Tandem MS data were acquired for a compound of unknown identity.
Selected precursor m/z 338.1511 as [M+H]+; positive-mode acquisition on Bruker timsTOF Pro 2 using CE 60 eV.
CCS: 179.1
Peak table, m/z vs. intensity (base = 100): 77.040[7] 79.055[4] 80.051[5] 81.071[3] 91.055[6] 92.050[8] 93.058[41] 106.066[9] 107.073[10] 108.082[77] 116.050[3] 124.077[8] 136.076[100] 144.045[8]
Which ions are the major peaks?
144.045 C9H6NO+; 136.076 C8H10NO+; 124.077 C7H10NO+; 108.082 C7H10N+; 107.073 C7H9N+; 106.066 C7H8N+; 93.058 C6H7N+; 92.050 C6H6N+
Peak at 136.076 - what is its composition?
C8H10NO+
Q: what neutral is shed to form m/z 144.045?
C10H14N2O2
What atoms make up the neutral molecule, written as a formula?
C19H19N3O3
Double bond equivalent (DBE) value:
12
Q: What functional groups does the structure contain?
amide, benzene ring, pyridine
Elucidated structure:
Cc1cc(C)c(CNC(=O)c2c(-c3ccccc3)noc2C)c(=O)[nH]1
